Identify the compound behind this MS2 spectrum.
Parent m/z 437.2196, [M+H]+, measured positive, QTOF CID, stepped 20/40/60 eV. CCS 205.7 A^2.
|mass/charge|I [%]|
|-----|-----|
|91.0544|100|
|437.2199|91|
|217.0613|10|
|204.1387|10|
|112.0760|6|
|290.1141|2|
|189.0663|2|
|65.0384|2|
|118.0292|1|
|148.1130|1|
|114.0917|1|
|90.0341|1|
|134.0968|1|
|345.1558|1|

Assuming [M+H]+, subtracting the adduct gives 437.2196 - 1.0073 = 436.2123 Da for the neutral.
Taking C24H28N4O4 from the 138 candidates at 10 ppm (+2.9 ppm error, RDBE 13).
Interpretation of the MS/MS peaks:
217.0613 C11H9N2O3+, loss of C13H20N2O
204.1387 C13H18NO+, loss of C11H11N3O3
112.0760 C6H10NO+, loss of C18H19N3O3
91.0544 C7H7+, loss of C17H22N4O4; benzyl/tropylium
Verdict: COCc1nnc(-c2cccc(C(=O)NCC3CN(Cc4ccccc4)CCCO3)c2)o1 (formula C24H28N4O4).
